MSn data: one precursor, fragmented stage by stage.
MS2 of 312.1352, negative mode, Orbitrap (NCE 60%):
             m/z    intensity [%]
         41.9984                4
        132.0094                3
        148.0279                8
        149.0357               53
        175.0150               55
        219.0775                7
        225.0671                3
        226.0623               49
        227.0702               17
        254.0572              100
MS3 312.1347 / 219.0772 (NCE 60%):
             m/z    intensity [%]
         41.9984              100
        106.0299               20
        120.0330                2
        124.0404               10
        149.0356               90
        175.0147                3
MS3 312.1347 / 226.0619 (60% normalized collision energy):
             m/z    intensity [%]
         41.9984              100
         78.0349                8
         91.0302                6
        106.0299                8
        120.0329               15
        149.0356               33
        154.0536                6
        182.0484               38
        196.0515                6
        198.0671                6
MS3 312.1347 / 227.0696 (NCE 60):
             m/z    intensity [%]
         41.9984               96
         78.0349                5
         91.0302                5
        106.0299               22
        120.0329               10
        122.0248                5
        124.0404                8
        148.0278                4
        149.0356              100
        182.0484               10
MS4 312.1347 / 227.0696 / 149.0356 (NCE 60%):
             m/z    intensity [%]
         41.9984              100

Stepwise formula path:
C17H18N3O3-, minus C6H7N gives C11H11N2O3-
C17H18N3O3-, minus C5H10O gives C12H8N3O2-
C17H18N3O3-, minus C5H9O gives C12H9N3O2-
adduct: [M-H]-
formula: C17H19N3O3
smiles: c1cc(NC(=O)c2cccnc2)cc(OC)c1NC(=O)C(C)C
name: N-[4-(isobutyrylamino)-3-methoxyphenyl]nicotinamide
